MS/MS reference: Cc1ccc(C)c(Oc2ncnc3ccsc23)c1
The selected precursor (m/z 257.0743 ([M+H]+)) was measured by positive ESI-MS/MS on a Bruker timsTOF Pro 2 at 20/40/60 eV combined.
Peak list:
70.995 8
77.039 17
79.055 9
98.006 17
103.055 7
105.070 12
117.058 8
126.001 51
132.081 5
153.012 5
257.075 100
CCS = 158.9
